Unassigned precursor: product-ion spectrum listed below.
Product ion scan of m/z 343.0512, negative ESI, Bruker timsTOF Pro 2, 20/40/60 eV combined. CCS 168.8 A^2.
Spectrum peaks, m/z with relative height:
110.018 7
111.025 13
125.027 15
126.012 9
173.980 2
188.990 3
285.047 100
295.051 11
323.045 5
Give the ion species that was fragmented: [M-H]-
Neutral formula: C12H13FN4O5S
Functional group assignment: carboxylic acid, sulfonamide, benzene ring, aryl fluoride
Deduced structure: C(NS(=O)(=O)c1ccc(OCC(=O)O)c(F)c1)c1cnnn1C
